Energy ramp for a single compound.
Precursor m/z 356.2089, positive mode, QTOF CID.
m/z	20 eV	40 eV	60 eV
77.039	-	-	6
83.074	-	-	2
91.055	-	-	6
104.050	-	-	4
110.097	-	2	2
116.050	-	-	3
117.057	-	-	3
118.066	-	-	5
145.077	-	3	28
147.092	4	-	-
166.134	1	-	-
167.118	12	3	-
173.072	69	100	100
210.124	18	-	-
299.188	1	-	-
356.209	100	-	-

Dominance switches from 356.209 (C19H26N5O2+) to 173.072 (C10H9N2O+) across the collision energy range.
adduct: [M+H]+
fragments: 210.124 C10H16N3O2+, 173.072 C10H9N2O+, 167.118 C9H15N2O+, 145.077 C9H9N2+
formula: C19H25N5O2
smiles: Cc1ccc2c(C(=O)NC3(C)CCN(C4CCNC4=O)C3)cnn2c1C
